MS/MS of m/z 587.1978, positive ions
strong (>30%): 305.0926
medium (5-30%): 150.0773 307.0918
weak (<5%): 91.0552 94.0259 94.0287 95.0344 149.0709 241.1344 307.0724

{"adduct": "[2M+Na]+", "neutral_mass": "282.1038", "formula": "C13H18N2O3S", "fragments": "305.0926 C13H18N2NaO3S+", "groups": "amide, sulfonamide, benzene ring, piperidine", "smiles": "NC(=O)C1CCCN(S(=O)(=O)Cc2ccccc2)C1", "name": "1-phenylmethanesulfonylpiperidine-3-carboxamide", "instrument": "Bruker timsTOF Pro 2", "collision_energy": "60 eV", "ccs": "230.1"}
